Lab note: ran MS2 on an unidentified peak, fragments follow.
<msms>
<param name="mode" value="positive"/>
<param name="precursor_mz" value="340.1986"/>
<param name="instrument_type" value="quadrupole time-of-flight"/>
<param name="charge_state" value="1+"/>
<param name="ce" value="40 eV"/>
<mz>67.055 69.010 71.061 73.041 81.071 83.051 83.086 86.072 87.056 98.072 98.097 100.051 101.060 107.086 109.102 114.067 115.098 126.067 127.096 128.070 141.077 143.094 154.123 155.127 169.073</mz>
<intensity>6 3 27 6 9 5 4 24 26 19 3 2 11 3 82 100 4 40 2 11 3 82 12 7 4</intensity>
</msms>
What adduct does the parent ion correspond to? [M+H]+
What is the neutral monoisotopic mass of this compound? 339.1907
What's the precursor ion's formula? C15H26N5O4+
Which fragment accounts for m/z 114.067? C4H8N3O+
Neutral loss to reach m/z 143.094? C10H15NO3
MolecularFormula: C15H25N5O4
Groups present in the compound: carboxylic acid; aniline nitrogen; urea
Structure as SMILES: CC(NC(=O)NCc1nc(N(C)C)no1)C1CC(C(=O)O)C1(C)C
